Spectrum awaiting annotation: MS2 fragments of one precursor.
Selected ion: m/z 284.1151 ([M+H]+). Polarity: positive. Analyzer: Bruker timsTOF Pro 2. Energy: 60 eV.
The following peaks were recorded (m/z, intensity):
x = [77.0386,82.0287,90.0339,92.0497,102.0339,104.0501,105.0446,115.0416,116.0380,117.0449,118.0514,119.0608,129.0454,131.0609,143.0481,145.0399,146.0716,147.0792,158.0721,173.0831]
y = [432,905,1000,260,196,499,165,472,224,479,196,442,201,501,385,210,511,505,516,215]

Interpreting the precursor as [M+H]+ gives M = 284.1151 - 1.0073, i.e. 283.1078 Da.
22 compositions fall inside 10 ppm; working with C14H13N5O2 (+3.2 ppm; RDBE 11).
Observed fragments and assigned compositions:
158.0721 C9H8N3+, loss of C5H6N2O2
146.0716 C8H8N3+, loss of C6H6N2O2
104.0501 C7H6N+, loss of C7H8N4O2
90.0339 C6H4N+, loss of C8H10N4O2
82.0287 C4H4NO+, loss of C10H10N4O
For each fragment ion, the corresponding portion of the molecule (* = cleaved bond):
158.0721 *c1cccc(-c2ncn(C)n2)c1
146.0716 *c1cccc(-c2ncn(*)n2)c1
90.0339 *Nc1cccc(*)c1
82.0287 *c1cc(C)no1
Output: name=3-methyl-N-[3-(1-methyl-1H-1,2,4-triazol-3-yl)phenyl]-1,2-oxazole-5-carboxamide; formula=C14H13N5O2; smiles=Cc1cc(C(=O)Nc2cccc(-c3ncn(C)n3)c2)on1
